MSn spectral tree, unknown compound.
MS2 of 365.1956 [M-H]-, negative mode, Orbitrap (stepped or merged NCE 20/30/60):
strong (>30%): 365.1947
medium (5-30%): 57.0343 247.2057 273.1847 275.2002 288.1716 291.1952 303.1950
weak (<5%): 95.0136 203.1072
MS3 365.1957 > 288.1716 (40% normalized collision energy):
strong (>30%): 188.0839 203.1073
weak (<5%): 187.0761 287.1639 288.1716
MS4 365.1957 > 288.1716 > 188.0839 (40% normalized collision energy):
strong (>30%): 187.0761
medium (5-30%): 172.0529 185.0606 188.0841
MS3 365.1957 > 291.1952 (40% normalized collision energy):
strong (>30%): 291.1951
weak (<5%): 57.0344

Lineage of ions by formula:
C20H29O6- -(C2H5O3)-> C18H24O3- -(C6H12O)-> C12H12O2-
C20H29O6- -(C2H2O3)-> C18H27O3-
Which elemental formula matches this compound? C20H30O6. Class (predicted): Dihydrofurans / Furanones. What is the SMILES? CC1CCC2(C)C(CC(O)C(O)C23CO3)C1(C)CCC1=CC(=O)OC1O.
